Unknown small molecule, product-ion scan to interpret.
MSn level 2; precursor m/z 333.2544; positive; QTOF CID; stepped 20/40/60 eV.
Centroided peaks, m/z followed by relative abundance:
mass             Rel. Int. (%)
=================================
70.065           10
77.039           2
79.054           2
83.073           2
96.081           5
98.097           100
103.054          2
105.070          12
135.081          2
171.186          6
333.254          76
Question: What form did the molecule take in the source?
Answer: [M+H]+
Question: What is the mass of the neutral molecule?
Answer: 332.2464
Question: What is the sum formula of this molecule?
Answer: C20H32N2O2
Question: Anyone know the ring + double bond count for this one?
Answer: 6
Question: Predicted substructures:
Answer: amide; methoxy; tertiary amine; benzene ring; piperidine
Question: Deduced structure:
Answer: COCc1cccc(CC(=O)N(CC(C)C)C2CCN(C)CC2)c1
